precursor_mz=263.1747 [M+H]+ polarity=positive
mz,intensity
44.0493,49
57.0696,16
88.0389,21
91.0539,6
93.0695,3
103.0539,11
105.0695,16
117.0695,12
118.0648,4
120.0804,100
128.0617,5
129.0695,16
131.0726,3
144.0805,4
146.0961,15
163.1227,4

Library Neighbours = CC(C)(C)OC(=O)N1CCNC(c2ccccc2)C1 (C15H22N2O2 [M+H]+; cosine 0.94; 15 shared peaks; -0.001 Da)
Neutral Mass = 262.1681
Candidate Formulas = C10H23ClN6 (+0.6 ppm), C15H22N2O2 (-2.7 ppm), C8H19FN8O (+3.2 ppm)
Formula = C15H22N2O2
Diagnostic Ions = 91.0539 = benzyl/tropylium; 57.0696 = butyl cation
Smiles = CC(C)(C)OC(=O)N1CCNCC1c1ccccc1
Instrument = Orbitrap ID-X
Collision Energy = 60% (normalized)
